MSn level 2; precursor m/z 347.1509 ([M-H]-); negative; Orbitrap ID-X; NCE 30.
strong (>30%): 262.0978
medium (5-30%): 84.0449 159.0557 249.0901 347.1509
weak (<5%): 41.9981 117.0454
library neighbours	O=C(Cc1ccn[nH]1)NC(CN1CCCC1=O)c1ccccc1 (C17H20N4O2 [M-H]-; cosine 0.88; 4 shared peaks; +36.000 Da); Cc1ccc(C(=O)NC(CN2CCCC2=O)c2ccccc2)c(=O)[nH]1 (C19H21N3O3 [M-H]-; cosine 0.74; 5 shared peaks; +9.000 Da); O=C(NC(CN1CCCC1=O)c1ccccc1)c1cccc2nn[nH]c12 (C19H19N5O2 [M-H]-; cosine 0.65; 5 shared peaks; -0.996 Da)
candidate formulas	C20H20N4O2 (-1.3 ppm), C11H26ClFN4O5 (+1.7 ppm), C9H25FN6O5S (-2.7 ppm); 31 CHNOPSFCl formulas within 5 ppm
formula	C20H20N4O2
precursor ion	C20H19N4O2-
fragments	262.0978 C16H12N3O-; 159.0557 C9H7N2O-; 84.0449 C4H6NO-
smiles	O=C(NC(CN1CCCC1=O)c1ccccc1)c1cccc2cn[nH]c12
